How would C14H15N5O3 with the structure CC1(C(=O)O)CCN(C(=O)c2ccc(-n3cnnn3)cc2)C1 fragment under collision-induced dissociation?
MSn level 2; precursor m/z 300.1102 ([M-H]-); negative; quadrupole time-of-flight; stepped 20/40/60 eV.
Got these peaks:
strong (>30%): 117.0461 128.0721 [C6H10NO2-] 172.0516 228.1136 300.1096 [C14H14N5O3-]
medium (5-30%): 116.0386 142.0409 160.0513 256.1201 [C13H14N5O-] 272.1046
weak (<5%): 145.0410 146.0494 201.1031 245.0941
